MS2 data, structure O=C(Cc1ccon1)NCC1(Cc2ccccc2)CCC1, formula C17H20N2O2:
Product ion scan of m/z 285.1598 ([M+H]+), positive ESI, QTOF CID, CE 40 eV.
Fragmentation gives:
91.055 100
110.024 28
82.029 11
117.070 9
81.070 5
65.040 3
